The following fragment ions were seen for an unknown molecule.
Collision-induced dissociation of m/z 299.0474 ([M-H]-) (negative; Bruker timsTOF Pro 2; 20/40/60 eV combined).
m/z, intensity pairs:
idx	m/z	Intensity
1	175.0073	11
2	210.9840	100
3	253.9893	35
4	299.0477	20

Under [M-H]-, neutral M equals 299.0474 + 1.0073 = 300.0547 Da.
Accurate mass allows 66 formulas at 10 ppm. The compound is C12H14Cl2N4O (+0.7 ppm, 7 rings plus double bonds).
Breaking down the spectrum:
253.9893 C10H6Cl2N3O-, loss of dimethylamine or ethylamine (C2H7N)
210.9840 C9H5Cl2N2-, loss of C3H8N2O
175.0073 C9H4ClN2-, loss of C3H9ClN2O
Structural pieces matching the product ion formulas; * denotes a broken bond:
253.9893 *C(=O)NC(C)c1nc2cc(Cl)c(Cl)cc2[nH]1
210.9840 *C(C)c1nc2cc(Cl)c(Cl)cc2[nH]1
These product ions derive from C(C)(NC(=O)N(C)C)c1nc2cc(Cl)c(Cl)cc2[nH]1, molecular formula C12H14Cl2N4O.
